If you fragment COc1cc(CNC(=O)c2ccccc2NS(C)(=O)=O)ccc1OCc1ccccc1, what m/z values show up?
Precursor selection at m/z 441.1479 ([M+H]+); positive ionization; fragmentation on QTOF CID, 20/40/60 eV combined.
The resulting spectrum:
mz,intensity,formula
167.086,100,C13H11+
227.108,64,C15H15O2+
198.023,51,C8H8NO3S+
91.054,44,C7H7+
195.081,31,C14H11O+
305.095,18,C15H17N2O3S+
137.060,17,C8H9O2+
